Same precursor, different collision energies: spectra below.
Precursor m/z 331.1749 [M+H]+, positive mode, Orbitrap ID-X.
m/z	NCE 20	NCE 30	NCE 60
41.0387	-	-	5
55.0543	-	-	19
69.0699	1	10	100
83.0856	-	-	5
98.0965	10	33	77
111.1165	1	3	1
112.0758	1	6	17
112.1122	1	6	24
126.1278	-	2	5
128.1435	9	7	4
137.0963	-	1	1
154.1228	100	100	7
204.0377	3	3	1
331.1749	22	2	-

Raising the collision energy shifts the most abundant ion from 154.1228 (C9H16NO+) to 69.0699 (C5H9+).
Question: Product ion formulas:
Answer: 154.1228 C9H16NO+; 112.1122 C7H14N+; 112.0758 C6H10NO+; 98.0965 C6H12N+; 69.0699 C5H9+; 55.0543 C4H7+
Question: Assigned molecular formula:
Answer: C15H21F3N4O
Question: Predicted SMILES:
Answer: C1CN(C(=O)NCc2nccc(C(F)(F)F)n2)CC(C)(C)C1C
